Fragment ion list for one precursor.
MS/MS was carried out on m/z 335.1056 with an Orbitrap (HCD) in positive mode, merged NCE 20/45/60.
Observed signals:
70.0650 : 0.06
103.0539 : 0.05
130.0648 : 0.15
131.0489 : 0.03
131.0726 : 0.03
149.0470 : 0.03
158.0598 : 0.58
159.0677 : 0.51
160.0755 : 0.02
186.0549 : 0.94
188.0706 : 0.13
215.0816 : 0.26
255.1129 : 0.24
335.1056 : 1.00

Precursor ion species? [M+H]+
State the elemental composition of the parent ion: C16H19N2O4S+
Fragment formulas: 255.1129 C15H15N2O2+, 215.0816 C12H11N2O2+, 186.0549 C11H8NO2+, 159.0677 C10H9NO+, 158.0598 C10H8NO+
Anyone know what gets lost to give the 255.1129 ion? CH4O2S
Which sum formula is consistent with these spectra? C16H18N2O4S
Equivalents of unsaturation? 9
Which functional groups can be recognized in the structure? amide, pyridine, pyrrolidine, furan
Q: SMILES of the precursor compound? Cc1nc(-c2ccco2)ccc1C(=O)N1CCC(S(C)(=O)=O)C1
